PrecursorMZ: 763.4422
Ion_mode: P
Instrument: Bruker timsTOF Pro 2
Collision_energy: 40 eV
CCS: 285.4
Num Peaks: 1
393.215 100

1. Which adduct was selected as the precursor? [2M+Na]+
2. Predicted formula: C22H30N2O3
3. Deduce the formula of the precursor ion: C44H60N4NaO6+
